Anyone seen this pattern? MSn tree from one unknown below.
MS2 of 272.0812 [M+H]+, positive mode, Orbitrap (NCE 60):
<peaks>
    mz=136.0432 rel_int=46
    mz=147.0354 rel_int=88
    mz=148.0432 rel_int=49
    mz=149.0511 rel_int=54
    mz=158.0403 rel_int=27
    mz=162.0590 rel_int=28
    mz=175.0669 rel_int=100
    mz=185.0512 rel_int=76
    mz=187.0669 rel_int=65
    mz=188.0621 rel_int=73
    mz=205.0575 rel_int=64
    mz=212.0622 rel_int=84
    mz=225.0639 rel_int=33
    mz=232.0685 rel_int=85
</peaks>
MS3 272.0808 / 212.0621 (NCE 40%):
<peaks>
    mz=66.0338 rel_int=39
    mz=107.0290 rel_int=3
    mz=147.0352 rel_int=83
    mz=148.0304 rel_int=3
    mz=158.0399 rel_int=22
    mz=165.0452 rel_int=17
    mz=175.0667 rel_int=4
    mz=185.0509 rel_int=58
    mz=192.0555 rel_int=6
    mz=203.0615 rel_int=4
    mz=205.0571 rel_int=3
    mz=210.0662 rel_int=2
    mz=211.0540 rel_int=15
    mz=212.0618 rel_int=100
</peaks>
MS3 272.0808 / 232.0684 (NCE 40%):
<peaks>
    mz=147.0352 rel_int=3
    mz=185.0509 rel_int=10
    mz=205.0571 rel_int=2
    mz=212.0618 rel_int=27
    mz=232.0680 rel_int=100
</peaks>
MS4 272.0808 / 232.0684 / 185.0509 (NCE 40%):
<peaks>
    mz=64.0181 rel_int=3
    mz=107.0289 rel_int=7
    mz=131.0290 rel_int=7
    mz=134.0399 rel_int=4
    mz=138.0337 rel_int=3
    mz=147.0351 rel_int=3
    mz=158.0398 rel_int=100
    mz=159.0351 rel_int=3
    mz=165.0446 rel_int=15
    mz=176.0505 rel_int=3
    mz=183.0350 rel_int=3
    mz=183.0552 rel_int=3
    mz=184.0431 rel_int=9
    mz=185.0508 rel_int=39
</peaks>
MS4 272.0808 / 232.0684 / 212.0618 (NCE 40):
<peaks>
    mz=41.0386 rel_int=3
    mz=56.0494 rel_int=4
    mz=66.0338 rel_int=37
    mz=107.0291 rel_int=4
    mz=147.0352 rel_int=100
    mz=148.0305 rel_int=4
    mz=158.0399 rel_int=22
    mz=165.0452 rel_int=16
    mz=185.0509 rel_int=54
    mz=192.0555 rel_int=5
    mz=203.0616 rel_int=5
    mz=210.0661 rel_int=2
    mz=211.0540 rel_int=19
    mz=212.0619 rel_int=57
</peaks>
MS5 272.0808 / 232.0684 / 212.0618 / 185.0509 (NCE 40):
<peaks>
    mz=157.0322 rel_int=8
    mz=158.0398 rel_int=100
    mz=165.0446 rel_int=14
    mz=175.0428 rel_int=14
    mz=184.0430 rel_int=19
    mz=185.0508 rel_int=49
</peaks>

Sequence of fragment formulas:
C12H10F4N3+, minus F3H3 gives C12H7FN3+
C12H10F4N3+, minus F2H2 gives C12H8F2N3+, minus CH2FN gives C11H6FN2+
C12H10F4N3+, minus F2H2 gives C12H8F2N3+, minus FH gives C12H7FN3+, minus CHN gives C11H6FN2+
{"formula": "C12H9F4N3", "smiles": "Fc1ccc2ncnc(NC3CC3C(F)(F)F)c2c1"}
